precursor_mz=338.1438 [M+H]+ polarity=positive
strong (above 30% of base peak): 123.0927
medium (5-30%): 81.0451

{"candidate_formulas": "C13H22F2N3O3P (-0.5 ppm), C10H20F5N5S (+1.7 ppm), C17H21ClFN3O (+2.4 ppm); 49 CHNOPSFCl formulas within 10 ppm", "formula": "C17H21ClFN3O", "smiles": "CC(C)n1cc(CN2CCOC(c3ccc(F)c(Cl)c3)C2)cn1", "instrument": "Bruker timsTOF Pro 2", "collision_energy": "20 eV", "ccs": "186.0"}
